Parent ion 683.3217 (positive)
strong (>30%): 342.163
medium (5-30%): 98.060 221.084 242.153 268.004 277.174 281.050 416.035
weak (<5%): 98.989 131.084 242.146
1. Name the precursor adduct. [2M+H]+
2. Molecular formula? C19H23N3OS
3. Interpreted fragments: 342.163 C19H24N3OS+, 242.153 C16H20NO+, 98.060 C5H8NO+
4. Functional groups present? amide, benzene ring, pyrrolidine
5. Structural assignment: Cc1nnsc1C(=O)N1CCCC1CC1CCCc2ccccc21
6. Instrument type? Bruker timsTOF Pro 2
7. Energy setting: 40 eV
8. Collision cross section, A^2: 266.2
